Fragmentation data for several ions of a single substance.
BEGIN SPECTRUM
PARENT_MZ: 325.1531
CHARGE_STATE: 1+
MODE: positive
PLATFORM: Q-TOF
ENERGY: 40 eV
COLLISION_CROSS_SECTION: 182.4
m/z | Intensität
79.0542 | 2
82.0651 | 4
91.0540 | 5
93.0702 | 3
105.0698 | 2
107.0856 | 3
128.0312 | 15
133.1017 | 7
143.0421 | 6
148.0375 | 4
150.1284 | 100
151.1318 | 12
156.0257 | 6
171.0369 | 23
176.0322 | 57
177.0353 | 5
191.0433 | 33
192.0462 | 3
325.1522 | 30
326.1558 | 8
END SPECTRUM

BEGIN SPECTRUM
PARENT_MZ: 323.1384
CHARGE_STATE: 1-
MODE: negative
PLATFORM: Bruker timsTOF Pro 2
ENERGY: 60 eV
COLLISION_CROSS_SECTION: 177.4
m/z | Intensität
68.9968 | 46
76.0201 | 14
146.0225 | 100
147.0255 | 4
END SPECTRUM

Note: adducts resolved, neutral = 324.1458 from 325.1531 as [M+H]+; 324.1457 from 323.1384 as [M-H]-.
{"formula": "C17H19F3N2O", "fragments": "from the [M+H]+ precursor, 191.0433 C7H6F3N2O+, 176.0322 C7H5F3NO+, 171.0369 C7H5F2N2O+, 133.1017 C10H13+, 128.0312 C6H4F2N+", "smiles": "O=C(NC1CC2CC1C1CCCC21)c1ccc(C(F)(F)F)nc1"}
